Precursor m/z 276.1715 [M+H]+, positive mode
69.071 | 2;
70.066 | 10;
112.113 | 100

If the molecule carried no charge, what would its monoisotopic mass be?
275.1634
Candidate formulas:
C8H21N9S (+0.6 ppm), C13H26NO3P (-2.9 ppm), C15H21N3O2 (+3.1 ppm), C10H21F4N3O (+7.8 ppm), C12H25N3O2S (-9.2 ppm); 9 CHNOPSFCl formulas within 10 ppm
Write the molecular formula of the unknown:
C15H21N3O2
Interpret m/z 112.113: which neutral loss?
C8H8N2O2
Sum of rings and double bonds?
7
Top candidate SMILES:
Cc1cc(-c2noc(CN3CCC(C)CC3)n2)c(C)o1
Instrument:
Bruker timsTOF Pro 2
Collision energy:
40 eV
Collision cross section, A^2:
172.0
